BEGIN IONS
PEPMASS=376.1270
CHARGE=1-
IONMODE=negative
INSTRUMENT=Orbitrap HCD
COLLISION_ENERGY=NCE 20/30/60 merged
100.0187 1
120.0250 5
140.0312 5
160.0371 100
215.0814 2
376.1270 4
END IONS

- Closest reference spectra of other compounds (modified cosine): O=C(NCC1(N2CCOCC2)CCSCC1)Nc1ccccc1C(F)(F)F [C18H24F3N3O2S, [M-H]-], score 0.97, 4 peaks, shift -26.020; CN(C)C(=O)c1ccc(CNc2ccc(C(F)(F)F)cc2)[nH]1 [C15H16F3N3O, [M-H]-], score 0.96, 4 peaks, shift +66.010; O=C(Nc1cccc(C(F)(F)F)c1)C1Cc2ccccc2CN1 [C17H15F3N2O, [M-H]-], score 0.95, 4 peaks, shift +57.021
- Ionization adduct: [M-H]-
- Elemental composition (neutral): C19H18F3N3O2
- Precursor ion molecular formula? C19H17F3N3O2-
- Substructures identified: lactam, urea, benzene ring, trifluoromethyl
- Output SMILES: O=C(NCC1CC(=O)N(c2ccccc2)C1)Nc1ccccc1C(F)(F)F
